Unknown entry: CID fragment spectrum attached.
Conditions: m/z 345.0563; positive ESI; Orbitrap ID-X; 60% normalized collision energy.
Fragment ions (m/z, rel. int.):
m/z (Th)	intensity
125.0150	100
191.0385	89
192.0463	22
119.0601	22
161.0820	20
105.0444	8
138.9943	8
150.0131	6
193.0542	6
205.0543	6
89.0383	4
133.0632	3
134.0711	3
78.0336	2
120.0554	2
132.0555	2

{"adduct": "[M+H]+", "formula": "C16H13ClN4OS", "smiles": "O=C(CSc1nnc(-c2cccnc2)n1C)c1ccc(Cl)cc1", "name": "1-(4-chlorophenyl)-2-{[4-methyl-5-(3-pyridinyl)-4H-1,2,4-triazol-3-yl]sulfanyl}ethanone"}
